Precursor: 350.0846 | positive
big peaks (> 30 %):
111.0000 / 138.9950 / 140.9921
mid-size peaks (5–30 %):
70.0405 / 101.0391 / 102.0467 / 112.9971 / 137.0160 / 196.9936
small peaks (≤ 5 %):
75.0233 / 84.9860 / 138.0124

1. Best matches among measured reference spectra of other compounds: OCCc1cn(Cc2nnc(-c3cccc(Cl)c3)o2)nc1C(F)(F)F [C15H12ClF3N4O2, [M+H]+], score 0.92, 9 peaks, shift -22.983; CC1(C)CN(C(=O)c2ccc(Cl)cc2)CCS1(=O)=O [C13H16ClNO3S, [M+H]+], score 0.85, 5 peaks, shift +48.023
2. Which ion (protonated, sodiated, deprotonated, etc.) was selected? [M+H]+
3. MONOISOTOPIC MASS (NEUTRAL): 349.0764
4. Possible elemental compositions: C11H17FN5O3PS (-0.1 ppm), C15H16ClN5OS (+2.6 ppm), C18H14F3NOS (+7.2 ppm); 99 CHNOPSFCl formulas within 10 ppm
5. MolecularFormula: C15H16ClN5OS
6. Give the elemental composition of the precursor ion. C15H17ClN5OS+
7. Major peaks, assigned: 196.9936 C8H6ClN2S+; 138.0124 C5H4N3S+; 111.0000 C6H4Cl+; 75.0233 C6H3+; 70.0405 C2H4N3+
8. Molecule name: 2-{[(4-tert-butyl-4H-1,2,4-triazol-3-yl)sulfanyl]methyl}-5-(3-chlorophenyl)-1,3,4-oxadiazole
9. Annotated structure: CC(C)(C)n1cnnc1SCc1nnc(-c2cccc(Cl)c2)o1
10. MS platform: Bruker timsTOF Pro 2
11. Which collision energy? 60 eV
12. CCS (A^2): 185.8
